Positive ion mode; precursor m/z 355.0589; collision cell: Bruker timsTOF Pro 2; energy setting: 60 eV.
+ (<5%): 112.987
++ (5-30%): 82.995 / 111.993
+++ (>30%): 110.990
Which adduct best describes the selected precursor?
[M+H]+
Predicted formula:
C15H15FN2O3S2
Assigned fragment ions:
110.990 C5H3OS+, 82.995 C4H3S+
Loss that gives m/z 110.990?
C10H13FN2O2S
What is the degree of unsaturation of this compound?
9
What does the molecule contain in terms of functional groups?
amide, sulfonamide, benzene ring, piperazine, thiophene, aryl fluoride
Translate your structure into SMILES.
O=C(c1cccs1)N1CCN(S(=O)(=O)c2ccc(F)cc2)CC1
